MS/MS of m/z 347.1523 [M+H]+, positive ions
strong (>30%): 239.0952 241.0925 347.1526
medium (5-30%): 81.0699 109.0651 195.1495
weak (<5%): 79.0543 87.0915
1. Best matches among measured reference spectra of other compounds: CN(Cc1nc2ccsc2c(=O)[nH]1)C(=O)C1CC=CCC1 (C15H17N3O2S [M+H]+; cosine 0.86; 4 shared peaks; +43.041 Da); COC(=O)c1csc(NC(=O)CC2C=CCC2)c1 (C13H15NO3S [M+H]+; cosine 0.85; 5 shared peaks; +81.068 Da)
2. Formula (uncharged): C19H23ClN2O2
3. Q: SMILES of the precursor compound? O=C(Cc1ccc(Cl)cc1)N1CCN(C(=O)C2CC=CCC2)CC1
4. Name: 2-(4-chlorophenyl)-1-[4-(cyclohex-3-ene-1-carbonyl)piperazin-1-yl]ethan-1-one
5. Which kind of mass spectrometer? Bruker timsTOF Pro 2
6. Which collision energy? 20 eV
7. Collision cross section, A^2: 181.1
